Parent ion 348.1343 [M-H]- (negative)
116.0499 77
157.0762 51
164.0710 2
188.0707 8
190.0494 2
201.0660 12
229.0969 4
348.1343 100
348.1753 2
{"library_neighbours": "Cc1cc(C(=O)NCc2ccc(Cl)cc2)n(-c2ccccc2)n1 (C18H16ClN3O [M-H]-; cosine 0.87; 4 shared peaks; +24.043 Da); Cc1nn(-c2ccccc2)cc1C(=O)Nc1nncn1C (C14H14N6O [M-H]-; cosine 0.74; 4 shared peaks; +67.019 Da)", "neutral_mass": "349.1426", "candidate_formulas": "C10H25F2N5O2S2 (-0.6 ppm), C15H20ClN7O (-0.6 ppm), C10H17F2N9O3 (-1.9 ppm), C20H22ClF2N (+2.0 ppm), C20H19N3O3 (-3.1 ppm); 31 CHNOPSFCl formulas within 5 ppm", "formula": "C20H19N3O3", "rdbe": "13", "smiles": "CCOC(=O)c1cccc(NC(=O)c2cc(C)nn2-c2ccccc2)c1", "name": "ETHYL 3-(3-METHYL-1-PHENYL-1H-PYRAZOLE-5-AMIDO)BENZOATE", "instrument": "Orbitrap ID-X", "collision_energy": "NCE 20%"}
